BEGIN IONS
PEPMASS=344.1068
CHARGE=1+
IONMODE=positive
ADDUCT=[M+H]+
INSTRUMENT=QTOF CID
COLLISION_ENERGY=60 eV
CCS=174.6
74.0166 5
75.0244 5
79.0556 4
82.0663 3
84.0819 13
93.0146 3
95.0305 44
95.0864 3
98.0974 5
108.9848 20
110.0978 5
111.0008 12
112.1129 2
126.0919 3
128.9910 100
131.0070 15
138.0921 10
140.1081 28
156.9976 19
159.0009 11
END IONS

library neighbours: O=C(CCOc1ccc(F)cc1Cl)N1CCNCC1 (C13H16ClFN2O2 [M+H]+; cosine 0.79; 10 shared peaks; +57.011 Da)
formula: C16H19ClFNO4
diagnostic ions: 84.0819 = tetrahydropyridinium (piperidine type)
smiles: O=C(O)CCC1CCCCN1C(=O)COc1ccc(F)cc1Cl
